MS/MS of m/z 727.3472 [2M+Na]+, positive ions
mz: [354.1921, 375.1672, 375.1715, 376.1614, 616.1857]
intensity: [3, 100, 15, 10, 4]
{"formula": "C21H24N2O3", "precursor_ion": "C42H48N4NaO6+", "instrument": "Bruker timsTOF Pro 2", "collision_energy": "40 eV", "ccs": "258.3"}
